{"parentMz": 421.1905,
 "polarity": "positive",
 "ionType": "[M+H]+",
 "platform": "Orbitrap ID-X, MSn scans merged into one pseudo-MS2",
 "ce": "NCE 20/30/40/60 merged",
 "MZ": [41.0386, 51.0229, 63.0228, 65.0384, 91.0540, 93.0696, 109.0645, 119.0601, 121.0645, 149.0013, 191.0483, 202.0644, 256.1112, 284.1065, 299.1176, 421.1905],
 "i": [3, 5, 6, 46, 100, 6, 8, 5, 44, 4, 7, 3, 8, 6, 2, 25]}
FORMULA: C20H28N4O4S
NAME: N-[(2-METHOXYPHENYL)METHYL]-1-{[1-(PROPAN-2-YL)-1H-IMIDAZOL-4-YL]SULFONYL}PIPERIDINE-4-CARBOXAMIDE
SMILES: COc1ccccc1CNC(=O)C1CCN(S(=O)(=O)c2cn(C(C)C)cn2)CC1
